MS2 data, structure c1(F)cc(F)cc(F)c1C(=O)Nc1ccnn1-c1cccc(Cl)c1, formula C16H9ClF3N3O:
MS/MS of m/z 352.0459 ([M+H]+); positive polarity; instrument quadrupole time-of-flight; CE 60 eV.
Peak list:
strong (>30%): 131.0110 159.0067
medium (5-30%): 81.0138
Ion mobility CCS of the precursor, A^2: 174.5
